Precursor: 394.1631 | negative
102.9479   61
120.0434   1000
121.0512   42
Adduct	[M-H]-
Neutral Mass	395.1706
Formula	C19H21N7O3
Name	N-(2,3-DIHYDRO-1,4-BENZODIOXIN-6-YL)-4-{3-METHYL-[1,2,4]TRIAZOLO[4,3-B]PYRIDAZIN-7-YL}PIPERAZINE-1-CARBOXAMIDE
Smiles	Cc1nnc2cc(N3CCN(C(=O)Nc4ccc5c(c4)OCCO5)CC3)cnn12
Instrument	Orbitrap ID-X
Collision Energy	NCE 60%
